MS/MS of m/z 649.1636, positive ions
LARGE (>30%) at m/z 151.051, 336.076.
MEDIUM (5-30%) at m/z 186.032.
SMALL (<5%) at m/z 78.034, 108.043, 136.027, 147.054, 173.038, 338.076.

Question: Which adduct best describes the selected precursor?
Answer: [2M+Na]+
Question: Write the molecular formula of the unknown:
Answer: C16H12FN3O3
Question: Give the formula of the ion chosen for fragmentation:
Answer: C32H24F2N6NaO6+
Question: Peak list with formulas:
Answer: 151.051 C7H7N2O2+; 78.034 C5H4N+
Question: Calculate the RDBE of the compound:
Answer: 12
Question: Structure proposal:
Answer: COc1cccnc1NC(=O)c1cc(-c2ccccc2F)on1
Question: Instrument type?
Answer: Bruker timsTOF Pro 2
Question: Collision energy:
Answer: 60 eV
Question: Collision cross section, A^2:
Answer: 265.8
